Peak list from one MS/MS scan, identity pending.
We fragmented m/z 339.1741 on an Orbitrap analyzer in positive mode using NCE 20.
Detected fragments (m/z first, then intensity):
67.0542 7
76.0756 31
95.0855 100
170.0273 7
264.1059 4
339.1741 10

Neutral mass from [M+H]+: 339.1741 - 1.0073 = 338.1668 Da.
formula_candidates=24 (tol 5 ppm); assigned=C17H26N2O3S; error=+1.2 ppm; rdbe=6
Fragment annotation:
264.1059 C14H18NO2S+, loss of C3H9NO
170.0273 C7H8NO2S+, loss of C10H19NO
95.0855 C7H11+, loss of C10H16N2O3S
76.0756 C3H10NO+, loss of C14H17NO2S
67.0542 C5H7+, loss of C12H20N2O3S
Product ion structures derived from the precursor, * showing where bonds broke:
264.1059 *S(=O)(=O)c1ccccc1CNC1CCC12CCC2
95.0855 *C1CCC12CCC2
76.0756 *N(C)CCO
67.0542 *CC1(*)CCC1
Note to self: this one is CN(CCO)S(=O)(=O)c1ccccc1CNC1CCC12CCC2, C17H26N2O3S.
